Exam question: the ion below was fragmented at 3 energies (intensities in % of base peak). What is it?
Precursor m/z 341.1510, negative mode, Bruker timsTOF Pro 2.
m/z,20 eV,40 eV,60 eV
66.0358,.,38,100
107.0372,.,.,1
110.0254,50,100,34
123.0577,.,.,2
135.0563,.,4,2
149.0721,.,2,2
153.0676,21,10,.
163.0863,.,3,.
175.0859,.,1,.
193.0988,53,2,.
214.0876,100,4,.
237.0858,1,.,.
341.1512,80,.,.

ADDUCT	[M-H]-
FRAGMENTS	193.0988 C10H13N2O2-, 153.0676 C7H9N2O2-, 110.0254 C5H4NO2-, 66.0358 C4H4N-
FORMULA	C19H22N2O4
SMILES	O=C(O)CC1CN(C(=O)c2cccn2CCc2ccccc2)CCO1
NAME	2-{4-[1-(2-phenylethyl)-1H-pyrrole-2-carbonyl]morpholin-2-yl}acetic acid
